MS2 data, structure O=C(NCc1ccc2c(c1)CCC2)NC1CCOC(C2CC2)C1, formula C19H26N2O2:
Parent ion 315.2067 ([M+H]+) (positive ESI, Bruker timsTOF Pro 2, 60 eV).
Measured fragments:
M/Z	INTENSITY	Ion
91.055	100	C7H7+
79.054	73	C6H7+
77.039	65	C6H5+
131.087	63	C10H11+
81.070	19	C6H9+
105.071	18	C8H9+
129.070	15	C10H9+
116.063	14	C9H8+
CCS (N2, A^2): 180.1
